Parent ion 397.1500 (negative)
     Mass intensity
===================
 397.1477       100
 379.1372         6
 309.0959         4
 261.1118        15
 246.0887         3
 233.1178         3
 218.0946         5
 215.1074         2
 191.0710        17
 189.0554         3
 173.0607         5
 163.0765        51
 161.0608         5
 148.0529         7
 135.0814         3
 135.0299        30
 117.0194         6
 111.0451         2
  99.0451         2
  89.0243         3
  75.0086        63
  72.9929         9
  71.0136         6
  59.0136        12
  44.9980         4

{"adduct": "[M-H]-", "candidate_formulas": "C12H27Cl2F3N6O (-0.7 ppm), C19H26O9 (-1.0 ppm), C13H25ClF2N8S (-1.7 ppm), C12H26N6O7S (-2.7 ppm); 64 CHNOPSFCl formulas within 5 ppm", "formula": "C19H26O9", "fragments": "163.0765 C10H11O2-; 135.0299 C4H7O5-; 75.0086 C2H3O3-", "class": "Lipids and lipid-like molecules > Prenol lipids > Sesquiterpenoids", "smiles": "CC12C(=CC(=O)C3(C(=C)COC(=O)C(O)C(O)CO)OC31)C(O)C(O)CC2C", "instrument": "Orbitrap ID-X", "collision_energy": "stepped or merged NCE 20/45/60"}
